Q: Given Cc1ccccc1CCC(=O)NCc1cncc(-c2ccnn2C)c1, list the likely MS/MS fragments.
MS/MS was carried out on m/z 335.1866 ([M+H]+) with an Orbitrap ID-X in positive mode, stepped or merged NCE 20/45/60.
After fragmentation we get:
> 30 %: 335.1864 [C20H23N4O+] 189.1135 [C10H13N4+] 172.0869 [C10H10N3+]
5–30 %: 105.0697 [C8H9+] 145.0758 [C9H9N2+] 119.0854 [C9H11+] 187.0977 [C10H11N4+]
≤ 5 %: 118.0649 [C8H8N+] 157.0633 [C9H7N3+] 173.0946 [C10H11N3+] 155.0601 [C10H7N2+] 91.0540 [C7H7+]
